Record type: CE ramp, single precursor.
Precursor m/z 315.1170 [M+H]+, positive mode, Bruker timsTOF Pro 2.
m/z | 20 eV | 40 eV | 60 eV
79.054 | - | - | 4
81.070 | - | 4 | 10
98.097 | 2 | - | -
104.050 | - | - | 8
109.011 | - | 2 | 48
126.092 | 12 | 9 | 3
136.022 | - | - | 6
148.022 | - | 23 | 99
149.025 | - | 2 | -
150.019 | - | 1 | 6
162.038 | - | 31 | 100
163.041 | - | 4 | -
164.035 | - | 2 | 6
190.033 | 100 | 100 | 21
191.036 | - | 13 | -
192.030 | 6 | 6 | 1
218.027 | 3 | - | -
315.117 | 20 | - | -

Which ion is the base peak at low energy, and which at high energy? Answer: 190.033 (C10H8NOS+) and 162.038 (C9H8NS+), respectively.
FORMULA	C17H18N2O2S
SMILES	O=C1CCC2(C(=O)N3CC4CCC3C4)Sc3ccccc3N12
